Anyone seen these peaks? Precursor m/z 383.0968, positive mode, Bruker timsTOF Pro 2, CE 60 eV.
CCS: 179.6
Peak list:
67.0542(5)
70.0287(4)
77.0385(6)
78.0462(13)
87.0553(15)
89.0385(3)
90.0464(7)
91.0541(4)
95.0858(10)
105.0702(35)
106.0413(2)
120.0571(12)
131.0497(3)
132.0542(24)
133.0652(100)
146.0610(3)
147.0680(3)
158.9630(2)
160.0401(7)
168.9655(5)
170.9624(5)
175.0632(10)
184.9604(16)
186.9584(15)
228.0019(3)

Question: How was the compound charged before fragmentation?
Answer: [M+H]+
Question: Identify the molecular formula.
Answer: C17H23BrN2O3
Question: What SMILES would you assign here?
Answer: O=C(NC1CCCC1CCO)N1CCOc2cc(Br)ccc2C1
